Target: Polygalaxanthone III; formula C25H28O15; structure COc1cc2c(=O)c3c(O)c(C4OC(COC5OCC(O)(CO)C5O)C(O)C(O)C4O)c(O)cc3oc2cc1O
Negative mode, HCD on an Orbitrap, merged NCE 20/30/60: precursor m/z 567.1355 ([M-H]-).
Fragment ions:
567.1342 0.43; 399.0710 0.03; 357.0603 0.02; 345.0602 0.23; 315.0500 0.82; 299.0190 0.03; 272.0316 1.00; 271.0240 0.10; 259.0237 0.05; 258.0158 0.04
